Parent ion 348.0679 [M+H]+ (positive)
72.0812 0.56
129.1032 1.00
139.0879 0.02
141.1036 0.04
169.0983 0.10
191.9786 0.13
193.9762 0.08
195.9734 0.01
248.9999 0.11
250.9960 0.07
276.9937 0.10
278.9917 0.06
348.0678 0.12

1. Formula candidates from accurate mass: C21H6FN5 (-0.3 ppm), C14H16Cl2FN3O2 (+0.8 ppm), C10H18ClNO10 (-3.7 ppm), C10H22NO6PS2 (-5.7 ppm); 103 CHNOPSFCl formulas within 10 ppm
2. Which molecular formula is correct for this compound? C14H16Cl2FN3O2
3. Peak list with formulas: 191.9786 C7H5Cl2FN+, 129.1032 C6H13N2O+, 72.0812 C4H10N+
4. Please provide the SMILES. C(Nc1c(F)cc(Cl)cc1Cl)C(=O)NCC(=O)N1CCCC1
5. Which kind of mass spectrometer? Bruker timsTOF Pro 2
6. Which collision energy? 20 eV
7. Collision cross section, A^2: 180.0
